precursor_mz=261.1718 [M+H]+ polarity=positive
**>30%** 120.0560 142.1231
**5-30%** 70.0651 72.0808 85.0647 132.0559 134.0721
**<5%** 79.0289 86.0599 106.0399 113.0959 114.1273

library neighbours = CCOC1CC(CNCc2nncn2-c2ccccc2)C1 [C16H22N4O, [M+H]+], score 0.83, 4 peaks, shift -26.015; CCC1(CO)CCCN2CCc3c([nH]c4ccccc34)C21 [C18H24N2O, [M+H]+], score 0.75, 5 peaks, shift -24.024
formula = C14H20N4O
smiles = CC1CN(Cc2cnc3ncccn23)C(C)(C)CO1
instrument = Bruker timsTOF Pro 2
collision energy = 40 eV
ccs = 160.6
